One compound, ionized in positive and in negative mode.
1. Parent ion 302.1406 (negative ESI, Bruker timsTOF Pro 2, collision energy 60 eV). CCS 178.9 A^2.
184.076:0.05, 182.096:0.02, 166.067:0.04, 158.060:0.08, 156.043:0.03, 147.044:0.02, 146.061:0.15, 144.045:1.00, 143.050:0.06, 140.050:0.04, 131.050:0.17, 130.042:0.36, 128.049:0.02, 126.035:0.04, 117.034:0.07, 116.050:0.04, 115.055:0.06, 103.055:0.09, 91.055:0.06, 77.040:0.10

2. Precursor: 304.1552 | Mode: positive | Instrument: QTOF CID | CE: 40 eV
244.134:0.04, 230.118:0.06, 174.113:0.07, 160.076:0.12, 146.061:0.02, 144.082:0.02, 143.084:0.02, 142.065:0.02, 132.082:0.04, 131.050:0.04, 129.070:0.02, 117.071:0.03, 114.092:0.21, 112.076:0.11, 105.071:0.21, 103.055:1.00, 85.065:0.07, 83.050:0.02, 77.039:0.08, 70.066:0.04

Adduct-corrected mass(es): 303.1479 from 302.1406 as [M-H]-; 303.1479 from 304.1552 as [M+H]+.
Neutral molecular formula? C17H21NO4. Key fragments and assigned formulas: from the [M+H]+ precursor, 160.076 C10H10NO+, 114.092 C6H12NO+, 112.076 C6H10NO+, 105.071 C8H9+, 103.055 C8H7+. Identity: 3-(1-{bicyclo[4.2.0]octa-1,3,5-trien-7-yl}-N-[(oxolan-2-yl)methyl]formamido)propanoic acid. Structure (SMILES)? O=C(O)CCN(CC1CCCO1)C(=O)C1Cc2ccccc21.
